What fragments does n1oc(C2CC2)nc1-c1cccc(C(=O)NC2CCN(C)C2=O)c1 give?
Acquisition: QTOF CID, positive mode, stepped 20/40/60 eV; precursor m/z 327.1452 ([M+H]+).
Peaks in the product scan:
98.061|10%[C5H8NO+]  185.072|8%[C11H9N2O+]  212.083|2%[C12H10N3O+]  213.066|100%[C12H9N2O2+]  281.140|5%[C16H17N4O+]  309.135|30%[C17H17N4O2+]  327.145|18%[C17H19N4O3+]
